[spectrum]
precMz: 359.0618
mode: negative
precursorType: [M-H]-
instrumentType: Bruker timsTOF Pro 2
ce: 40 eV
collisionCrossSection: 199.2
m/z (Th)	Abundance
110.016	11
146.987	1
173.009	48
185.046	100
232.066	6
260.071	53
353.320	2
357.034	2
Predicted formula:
C16H13FN4O3S
Compound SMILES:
CS(=O)(=O)c1ccc(F)c(C(=O)Nc2cccc(-c3nnc[nH]3)c2)c1
